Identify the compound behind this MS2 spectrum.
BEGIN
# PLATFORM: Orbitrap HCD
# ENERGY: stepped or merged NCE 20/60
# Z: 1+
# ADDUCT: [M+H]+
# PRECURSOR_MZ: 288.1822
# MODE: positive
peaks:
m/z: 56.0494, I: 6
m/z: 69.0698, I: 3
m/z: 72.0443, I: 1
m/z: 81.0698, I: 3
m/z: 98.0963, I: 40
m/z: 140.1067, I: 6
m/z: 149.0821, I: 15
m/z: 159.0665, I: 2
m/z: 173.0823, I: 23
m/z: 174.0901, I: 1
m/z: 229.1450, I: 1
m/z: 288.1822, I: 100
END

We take [M+H]+, so the intact neutral weighs 288.1822 - 1.0073 = 287.1749 Da.
5 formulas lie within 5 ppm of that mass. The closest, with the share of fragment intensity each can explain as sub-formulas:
C7H23ClFN9 +0.1 ppm, 0%
C15H21N5O +1.1 ppm, 100%
C15H29NS2 +2.7 ppm, 50%
C12H22FN5O2 -2.9 ppm, 59%
C13H26N3O2P -4.7 ppm, 58%
Going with C15H21N5O here - most fragments fit it, +1.1 ppm off, RDBE 8.
Taking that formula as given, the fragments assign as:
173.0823 C9H9N4+, loss of C6H13NO
149.0821 C7H9N4+, loss of C8H13NO
140.1067 C8H14NO+, loss of C7H8N4
98.0963 C6H12N+, loss of C9H10N4O
56.0494 C3H6N+, loss of C12H16N4O
The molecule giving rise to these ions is CC1CCN(C(C)=O)CC1N(C)c1ncnc2[nH]ccc12 (C15H21N5O).
